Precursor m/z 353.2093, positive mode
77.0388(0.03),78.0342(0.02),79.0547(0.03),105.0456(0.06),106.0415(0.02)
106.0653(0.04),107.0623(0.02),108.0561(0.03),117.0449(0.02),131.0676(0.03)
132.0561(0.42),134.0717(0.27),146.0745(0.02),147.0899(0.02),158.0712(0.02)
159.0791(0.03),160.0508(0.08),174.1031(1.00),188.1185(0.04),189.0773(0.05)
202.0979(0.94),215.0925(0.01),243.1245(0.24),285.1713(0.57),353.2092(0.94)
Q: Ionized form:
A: [M+H]+
Q: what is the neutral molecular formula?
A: C19H24N6O
Q: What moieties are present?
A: amide; pyridine; piperidine; imidazole; pyrazole
Q: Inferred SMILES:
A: Cc1cc(C(=O)N2CCCC(n3ccnc3)C2)c2cnn(C(C)C)c2n1
Q: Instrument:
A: Bruker timsTOF Pro 2
Q: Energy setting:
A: 20/40/60 eV combined
Q: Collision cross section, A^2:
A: 194.0
